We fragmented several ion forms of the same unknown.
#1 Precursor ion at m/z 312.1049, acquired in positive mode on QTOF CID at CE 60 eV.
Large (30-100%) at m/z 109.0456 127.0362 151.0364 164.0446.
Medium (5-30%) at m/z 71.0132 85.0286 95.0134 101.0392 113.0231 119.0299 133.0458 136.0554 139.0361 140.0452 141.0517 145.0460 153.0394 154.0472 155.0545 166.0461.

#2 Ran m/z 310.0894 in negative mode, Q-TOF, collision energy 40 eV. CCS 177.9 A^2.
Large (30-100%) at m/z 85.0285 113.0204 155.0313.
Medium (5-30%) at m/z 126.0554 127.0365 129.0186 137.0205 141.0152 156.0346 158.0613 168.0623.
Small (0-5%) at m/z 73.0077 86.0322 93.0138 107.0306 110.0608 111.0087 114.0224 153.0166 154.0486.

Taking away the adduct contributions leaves 311.0976 from 312.1049 as [M+H]+, 311.0967 from 310.0894 as [M-H]-.
Formula: C15H15F2NO4
Fragments: from the [M+H]+ precursor, 166.0461 C9H6F2N+, 164.0446 C10H6F2+, 155.0545 C8H7F2N+, 151.0364 C9H5F2+, 127.0362 C7H5F2+
Smiles: O=C(O)C1CC1C(=O)N1CCOC(c2ccc(F)c(F)c2)C1
Name: 2-[2-(3,4-difluorophenyl)morpholine-4-carbonyl]cyclopropane-1-carboxylic acid
